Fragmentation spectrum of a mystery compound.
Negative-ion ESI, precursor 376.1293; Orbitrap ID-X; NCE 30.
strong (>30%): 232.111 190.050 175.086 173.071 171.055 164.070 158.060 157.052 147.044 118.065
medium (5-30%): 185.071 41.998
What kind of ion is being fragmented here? [M-H]-. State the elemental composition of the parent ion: C21H18N3O4-. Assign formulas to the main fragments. 173.071 C10H9N2O-; 164.070 C9H10NO2-; 158.060 C10H8NO-. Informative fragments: 41.998 = cyanate. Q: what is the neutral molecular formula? C21H19N3O4. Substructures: carboxylic acid, amide, benzene ring. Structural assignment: O=C(Cn1nc(-c2ccccc2)ccc1=O)NC(Cc1ccccc1)C(=O)O.
